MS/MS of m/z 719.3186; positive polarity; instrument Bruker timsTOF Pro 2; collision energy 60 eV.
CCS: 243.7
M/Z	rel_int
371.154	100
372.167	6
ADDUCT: [2M+Na]+
FORMULA: C19H22F2N2O2
FRAGMENTS: 371.154 C19H22F2N2NaO2+
RDBE: 9
